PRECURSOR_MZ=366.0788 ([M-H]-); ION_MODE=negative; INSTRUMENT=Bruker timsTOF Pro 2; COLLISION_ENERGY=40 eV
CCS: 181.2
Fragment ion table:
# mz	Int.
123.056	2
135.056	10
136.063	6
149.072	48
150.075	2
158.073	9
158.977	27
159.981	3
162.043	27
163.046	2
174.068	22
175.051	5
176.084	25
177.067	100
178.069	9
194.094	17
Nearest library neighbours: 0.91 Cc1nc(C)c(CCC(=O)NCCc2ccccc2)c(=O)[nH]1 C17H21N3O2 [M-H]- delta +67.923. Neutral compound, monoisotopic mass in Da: 367.0854. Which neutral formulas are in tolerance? C17H19Cl2N3O2 (+1.8 ppm), C18H14ClN5O2 (+6.7 ppm), C13H19FNO8P (+7.8 ppm), C15H18Cl2F3N3 (+8.4 ppm); 129 CHNOPSFCl formulas within 10 ppm. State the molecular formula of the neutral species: C17H19Cl2N3O2. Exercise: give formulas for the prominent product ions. 177.067 C9H9N2O2-, 158.977 C7H5Cl2-, 149.072 C8H9N2O-. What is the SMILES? Cc1nc(C)c(CCC(=O)NCCc2ccc(Cl)cc2Cl)c(=O)[nH]1. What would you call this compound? N-[2-(2,4-dichlorophenyl)ethyl]-3-(2,4-dimethyl-6-oxo-1,6-dihydropyrimidin-5-yl)propanamide.
